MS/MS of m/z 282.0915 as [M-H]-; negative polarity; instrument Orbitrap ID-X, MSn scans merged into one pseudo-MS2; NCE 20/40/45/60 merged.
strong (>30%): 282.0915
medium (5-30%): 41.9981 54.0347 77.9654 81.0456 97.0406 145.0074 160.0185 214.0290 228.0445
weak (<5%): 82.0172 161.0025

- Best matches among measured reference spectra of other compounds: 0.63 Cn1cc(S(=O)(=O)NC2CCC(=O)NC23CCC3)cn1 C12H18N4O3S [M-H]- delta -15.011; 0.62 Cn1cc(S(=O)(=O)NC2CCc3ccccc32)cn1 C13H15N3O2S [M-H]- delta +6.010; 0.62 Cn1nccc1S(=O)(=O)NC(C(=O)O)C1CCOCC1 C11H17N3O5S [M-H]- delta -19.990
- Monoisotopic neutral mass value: 283.0991
- Which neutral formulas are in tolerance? C11H19ClFNO4 (+0.4 ppm), C12H17N3O3S (-1.0 ppm), C7H18ClN7OS (+2.0 ppm), C12H14F5NO (-2.8 ppm); 13 CHNOPSFCl formulas within 5 ppm
- Suggest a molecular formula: C12H17N3O3S
- Fingerprint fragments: 41.9981 = cyanate
- Which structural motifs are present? amide; sulfonamide; pyrazole
- Annotated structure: CC1CC=CCC1C(=O)NS(=O)(=O)c1ccnn1C
